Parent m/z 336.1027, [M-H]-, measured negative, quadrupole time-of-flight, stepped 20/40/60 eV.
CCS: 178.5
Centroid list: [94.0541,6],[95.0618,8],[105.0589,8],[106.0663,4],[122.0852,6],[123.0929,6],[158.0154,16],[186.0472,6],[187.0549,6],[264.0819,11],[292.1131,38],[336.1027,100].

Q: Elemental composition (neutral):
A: C15H19N3O4S
Q: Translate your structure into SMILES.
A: CCn1nc(C)c(S(=O)(=O)Nc2ccc(C(=O)O)c(C)c2)c1C
Q: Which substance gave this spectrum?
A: 4-(1-ethyl-3,5-dimethyl-1H-pyrazole-4-sulfonamido)-2-methylbenzoic acid
